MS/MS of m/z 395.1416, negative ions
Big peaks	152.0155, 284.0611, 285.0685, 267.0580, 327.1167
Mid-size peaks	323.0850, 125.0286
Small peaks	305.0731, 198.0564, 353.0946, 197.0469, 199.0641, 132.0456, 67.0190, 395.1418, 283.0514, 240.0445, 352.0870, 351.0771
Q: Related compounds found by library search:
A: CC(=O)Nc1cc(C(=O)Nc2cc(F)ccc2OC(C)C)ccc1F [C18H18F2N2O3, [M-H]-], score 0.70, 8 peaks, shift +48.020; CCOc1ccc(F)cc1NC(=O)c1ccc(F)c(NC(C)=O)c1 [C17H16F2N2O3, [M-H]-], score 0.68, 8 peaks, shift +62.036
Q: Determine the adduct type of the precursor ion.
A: [M-H]-
Q: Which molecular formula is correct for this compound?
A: C22H21FN2O4
Q: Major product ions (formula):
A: 285.0685 C15H10FN2O3-, 284.0611 C15H9FN2O3-, 152.0155 C7H3FNO2-
Q: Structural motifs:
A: amide; benzene ring; furan; aryl fluoride
Q: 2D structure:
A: C(=O)(Nc1ccc(F)cc1OCCC)c1ccc(C)c(NC(=O)c2ccco2)c1
Q: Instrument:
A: Bruker timsTOF Pro 2
Q: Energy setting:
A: 40 eV
Q: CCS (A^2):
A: 194.5
